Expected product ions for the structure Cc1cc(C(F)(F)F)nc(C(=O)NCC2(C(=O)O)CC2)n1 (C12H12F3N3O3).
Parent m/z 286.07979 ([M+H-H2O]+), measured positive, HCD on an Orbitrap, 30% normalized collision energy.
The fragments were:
218.05490; 12 | 207.03838; 7 | 190.02319; 2 [C6H3F3N3O+] | 188.04421; 4 |
179.04372; 5 | 99.04433; 100 [C5H7O2+] | 81.03367; 32 [C5H5O+] | 79.05441; 3 |
71.04935; 4 [C4H7O+] | 53.03869; 41 [C4H5+] | 43.01791; 3 [C2H3O+]
